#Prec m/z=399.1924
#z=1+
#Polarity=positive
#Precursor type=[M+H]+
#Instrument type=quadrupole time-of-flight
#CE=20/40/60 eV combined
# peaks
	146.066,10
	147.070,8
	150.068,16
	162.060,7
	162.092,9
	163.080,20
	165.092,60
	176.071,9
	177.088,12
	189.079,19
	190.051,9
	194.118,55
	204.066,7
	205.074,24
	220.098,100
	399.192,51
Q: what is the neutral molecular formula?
C22H26N2O5
What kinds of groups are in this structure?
methoxy; urea; benzene ring
Compound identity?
N-[2-(2,3-dihydro-1,4-benzodioxin-6-yl)ethyl]-6,7-dimethoxy-1,2,3,4-tetrahydroisoquinoline-2-carboxamide
Q: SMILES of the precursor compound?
COc1cc2c(cc1OC)CN(C(=O)NCCc1ccc3c(c1)OCCO3)CC2
